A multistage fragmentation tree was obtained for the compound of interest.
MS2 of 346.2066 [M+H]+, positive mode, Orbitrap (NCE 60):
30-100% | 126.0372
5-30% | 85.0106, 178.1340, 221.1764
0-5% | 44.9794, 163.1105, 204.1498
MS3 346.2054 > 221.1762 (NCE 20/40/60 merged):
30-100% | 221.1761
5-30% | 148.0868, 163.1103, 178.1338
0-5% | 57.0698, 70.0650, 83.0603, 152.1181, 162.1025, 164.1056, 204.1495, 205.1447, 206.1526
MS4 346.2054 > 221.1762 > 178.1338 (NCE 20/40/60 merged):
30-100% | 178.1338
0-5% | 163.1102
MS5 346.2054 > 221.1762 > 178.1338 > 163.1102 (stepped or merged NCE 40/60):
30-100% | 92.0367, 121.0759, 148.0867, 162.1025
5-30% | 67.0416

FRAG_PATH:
C18H28N5S+ -(C6H7NS)-> C12H21N4+ -(C2H5N)-> C10H16N3+ -(CH3)-> C9H13N3+
formula: C18H27N5S
smiles: Cc1nc(C)c(CN2CCN(c3ccc(C(C)(C)C)nn3)CC2)s1
